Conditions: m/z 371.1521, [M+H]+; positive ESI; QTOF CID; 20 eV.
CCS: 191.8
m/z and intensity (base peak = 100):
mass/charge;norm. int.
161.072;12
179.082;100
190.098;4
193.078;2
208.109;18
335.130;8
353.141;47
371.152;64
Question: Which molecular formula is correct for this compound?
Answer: C19H19FN4O3
Question: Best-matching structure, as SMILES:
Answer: CC1Cc2c(C(=O)NCc3cc(-c4ccccc4F)on3)n[nH]c2C(C)O1
